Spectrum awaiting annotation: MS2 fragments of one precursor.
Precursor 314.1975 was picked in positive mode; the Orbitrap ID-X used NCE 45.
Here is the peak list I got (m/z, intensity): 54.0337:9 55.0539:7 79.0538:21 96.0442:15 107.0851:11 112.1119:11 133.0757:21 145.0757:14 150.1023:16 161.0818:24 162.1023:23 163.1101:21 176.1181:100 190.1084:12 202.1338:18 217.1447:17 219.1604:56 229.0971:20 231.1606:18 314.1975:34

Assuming [M+H]+, what neutral mass results? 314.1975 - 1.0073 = 313.1902 Da.
9 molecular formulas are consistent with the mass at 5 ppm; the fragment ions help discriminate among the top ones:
C17H23N5O -0.1 ppm, 95%
C9H25ClFN9 -1.0 ppm, 45%
C17H31NS2 +1.4 ppm, 14%
C14H24FN5O2 -3.8 ppm, 76%
C16H27NO5 +4.2 ppm, 30%
Note: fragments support C17H23N5O best. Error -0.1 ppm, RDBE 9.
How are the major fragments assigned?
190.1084 C9H12N5+, loss of C8H12O
161.0818 C8H9N4+, loss of C9H15NO
107.0851 C8H11+, loss of C9H13N5O
96.0442 C5H6NO+, loss of C12H18N4
79.0538 C6H7+, loss of C11H17N5O
The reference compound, Cc1ccc(-n2nnnc2CNC(=O)CCC2CCCC2)cc1, has the formula C17H23N5O.
